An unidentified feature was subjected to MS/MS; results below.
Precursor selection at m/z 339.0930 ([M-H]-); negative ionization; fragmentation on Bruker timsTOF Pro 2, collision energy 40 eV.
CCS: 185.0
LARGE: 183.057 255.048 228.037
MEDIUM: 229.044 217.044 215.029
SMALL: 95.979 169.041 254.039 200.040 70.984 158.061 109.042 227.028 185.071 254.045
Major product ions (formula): 229.044 C12H9N2OS-, 217.044 C11H9N2OS-, 183.057 C11H7N2O-
Neutral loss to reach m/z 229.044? C5H6N2O
Which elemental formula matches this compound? C17H16N4O2S
Present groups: thioether, benzene ring, pyrimidine
Structure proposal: Cc1c(-c2ccccc2)[nH]c(SCc2nnc(C3CC3)o2)nc1=O
